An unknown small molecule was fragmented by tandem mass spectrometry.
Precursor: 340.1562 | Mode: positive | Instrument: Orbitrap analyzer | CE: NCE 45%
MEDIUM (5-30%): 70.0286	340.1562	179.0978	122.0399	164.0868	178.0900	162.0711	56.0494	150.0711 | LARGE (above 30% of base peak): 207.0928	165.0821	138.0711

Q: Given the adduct [M+H]+, what is the neutral mass? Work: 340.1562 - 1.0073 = 339.1489 Da.
Even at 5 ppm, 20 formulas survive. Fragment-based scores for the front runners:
C18H18FN5O -1.8 ppm, 100%
C13H18F5N5 +2.0 ppm, 59%
C10H20ClF2N9 -2.7 ppm, 51%
m/z 207.0928 -> C11H12FN2O+ (from C18H18FN5O); no match within C13H18F5N5.
Given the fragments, C18H18FN5O is the most plausible formula (-1.8 ppm; RDBE 12).
Main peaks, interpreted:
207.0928 C11H12FN2O+, loss of C7H7N3
179.0978 C10H12FN2+, loss of C8H7N3O
165.0821 C9H10FN2+, loss of C9H9N3O
164.0868 C10H11FN+, loss of C8H8N4O
138.0711 C8H9FN+, loss of C10H10N4O
122.0399 C7H5FN+, loss of C11H14N4O
70.0286 C3H4NO+, loss of C15H15FN4
Observed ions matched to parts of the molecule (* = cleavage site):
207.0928 *C(=O)N1CCN(c2ccccc2F)CC1
179.0978 *N1CCN(c2ccccc2F)CC1
164.0868 *CCN(CC*)c1ccccc1F
Matched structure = 1-(2-fluorophenyl)-4-{2-methylimidazo[1,2-b]pyridazine-6-carbonyl}piperazine, C18H18FN5O, Cc1cn2nc(C(=O)N3CCN(c4ccccc4F)CC3)ccc2n1
